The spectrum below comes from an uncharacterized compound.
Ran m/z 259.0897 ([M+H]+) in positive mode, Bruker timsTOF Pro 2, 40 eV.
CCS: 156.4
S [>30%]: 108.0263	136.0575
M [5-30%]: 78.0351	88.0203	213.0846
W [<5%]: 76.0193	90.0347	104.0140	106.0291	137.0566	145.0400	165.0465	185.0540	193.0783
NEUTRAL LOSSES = CH2O2 (formic acid (or H2O + CO)) to 213.0846
FORMULA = C11H12F2N2O3
SMILES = CCN(CC(F)F)C(=O)c1ccnc(C(=O)O)c1
